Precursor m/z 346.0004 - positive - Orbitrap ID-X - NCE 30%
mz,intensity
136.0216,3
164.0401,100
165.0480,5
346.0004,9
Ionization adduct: [M+H]+
Formula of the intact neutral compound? C15H12BrN3S
Elemental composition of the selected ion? C15H13BrN3S+
Report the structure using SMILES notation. Cn1c(=NN=Cc2ccc(Br)cc2)sc2ccccc21
